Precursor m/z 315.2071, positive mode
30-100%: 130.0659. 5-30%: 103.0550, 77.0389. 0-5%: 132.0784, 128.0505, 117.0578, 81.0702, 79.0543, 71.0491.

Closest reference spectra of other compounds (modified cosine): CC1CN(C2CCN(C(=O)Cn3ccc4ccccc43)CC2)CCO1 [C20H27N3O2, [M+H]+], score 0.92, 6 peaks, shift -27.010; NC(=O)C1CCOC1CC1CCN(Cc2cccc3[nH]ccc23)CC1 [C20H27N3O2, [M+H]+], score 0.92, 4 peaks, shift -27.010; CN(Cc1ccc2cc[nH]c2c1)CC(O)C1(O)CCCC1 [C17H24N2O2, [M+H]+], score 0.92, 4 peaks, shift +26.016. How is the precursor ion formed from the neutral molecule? [M+H]+. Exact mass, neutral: 314.1994. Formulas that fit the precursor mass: C10H28FN6O2P (+0.9 ppm), C19H26N2O2 (+1.3 ppm), C9H24F2N8O2 (+2.5 ppm), C15H22N8 (+9.8 ppm); 18 CHNOPSFCl formulas within 10 ppm. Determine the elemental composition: C19H26N2O2. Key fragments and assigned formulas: 130.0659 C9H8N+; 128.0505 C9H6N+; 81.0702 C6H9+; 77.0389 C6H5+. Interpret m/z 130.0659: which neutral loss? C10H19NO2. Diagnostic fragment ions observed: 130.0659 = indolylmethyl (quinolinium); 77.0389 = phenyl. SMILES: CC1(C)CCC(CCNC(=O)Cc2c[nH]c3ccccc23)OC1. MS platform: Bruker timsTOF Pro 2. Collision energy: 60 eV. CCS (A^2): 181.0.
